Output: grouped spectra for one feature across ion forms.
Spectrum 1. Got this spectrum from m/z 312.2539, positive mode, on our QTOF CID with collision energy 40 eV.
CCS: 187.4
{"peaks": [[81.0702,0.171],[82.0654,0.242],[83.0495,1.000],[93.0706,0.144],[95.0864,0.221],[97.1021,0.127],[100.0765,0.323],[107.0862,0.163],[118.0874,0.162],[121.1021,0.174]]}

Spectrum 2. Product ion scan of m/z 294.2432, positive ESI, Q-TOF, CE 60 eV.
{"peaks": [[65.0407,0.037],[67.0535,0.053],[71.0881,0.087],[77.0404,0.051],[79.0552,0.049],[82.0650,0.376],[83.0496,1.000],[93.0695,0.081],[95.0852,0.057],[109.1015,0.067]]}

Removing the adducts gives 311.2466 from 312.2539 as [M+H]+; 311.2465 from 294.2432 as [M+H-H2O]+.
1. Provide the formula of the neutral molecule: C18H33NO3
2. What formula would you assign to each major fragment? from the [M+H]+ precursor, 121.1021 C9H13+, 100.0765 C5H10NO+, 95.0864 C7H11+, 83.0495 C5H7O+, 82.0654 C5H8N+
3. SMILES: CCC(C)(C)C1CCC(CC(=O)NCC2(O)CCOC2)CC1
